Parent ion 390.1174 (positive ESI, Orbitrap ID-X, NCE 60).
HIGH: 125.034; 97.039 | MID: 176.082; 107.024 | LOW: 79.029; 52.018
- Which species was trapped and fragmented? [M+H]+
- What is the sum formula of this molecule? C18H14F3N5O2
- Present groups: amide; benzene ring; pyrrolidine; trifluoromethyl
- In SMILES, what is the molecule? O=C(c1cnccn1)N1CCCC1c1nc(-c2cccc(C(F)(F)F)c2)no1
- Known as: 2-(2-{3-[3-(TRIFLUOROMETHYL)PHENYL]-1,2,4-OXADIAZOL-5-YL}PYRROLIDINE-1-CARBONYL)PYRAZINE
